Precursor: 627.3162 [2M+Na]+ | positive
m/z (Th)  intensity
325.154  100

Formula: C17H22N2O3
Instrument: Bruker timsTOF Pro 2
Collision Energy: stepped 20/40/60 eV
Ccs: 242.4
